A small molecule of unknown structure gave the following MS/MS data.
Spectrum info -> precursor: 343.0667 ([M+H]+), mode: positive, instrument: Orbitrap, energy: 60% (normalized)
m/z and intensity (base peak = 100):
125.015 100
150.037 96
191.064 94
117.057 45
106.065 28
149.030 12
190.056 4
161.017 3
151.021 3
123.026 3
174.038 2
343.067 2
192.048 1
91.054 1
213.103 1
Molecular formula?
C18H15ClN2OS
Best-matching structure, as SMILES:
Cc1nc(-c2cccc(NC(=O)Cc3ccc(Cl)cc3)c2)cs1
Name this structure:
2-(4-chlorophenyl)-N-[3-(2-methyl-1,3-thiazol-4-yl)phenyl]acetamide
